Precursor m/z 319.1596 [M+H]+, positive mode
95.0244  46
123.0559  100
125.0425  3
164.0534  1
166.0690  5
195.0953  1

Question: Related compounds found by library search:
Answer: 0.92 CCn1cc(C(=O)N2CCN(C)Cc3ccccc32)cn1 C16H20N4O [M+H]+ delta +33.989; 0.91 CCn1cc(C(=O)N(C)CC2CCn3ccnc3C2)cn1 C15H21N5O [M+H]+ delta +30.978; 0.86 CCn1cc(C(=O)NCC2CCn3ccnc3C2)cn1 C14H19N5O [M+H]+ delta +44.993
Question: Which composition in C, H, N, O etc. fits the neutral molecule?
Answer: C16H22N4OS
Question: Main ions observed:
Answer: 166.0690 C9H12NS+; 123.0559 C6H7N2O+; 95.0244 C4H3N2O+
Question: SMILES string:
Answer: CCn1cc(C(=O)N(C)CC2CCCc3sc(C)nc32)cn1
Question: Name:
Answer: 1-ethyl-N-methyl-N-[(2-methyl-4,5,6,7-tetrahydro-1,3-benzothiazol-4-yl)methyl]-1H-pyrazole-4-carboxamide
Question: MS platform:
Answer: Bruker timsTOF Pro 2
Question: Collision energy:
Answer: 40 eV
Question: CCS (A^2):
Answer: 176.8
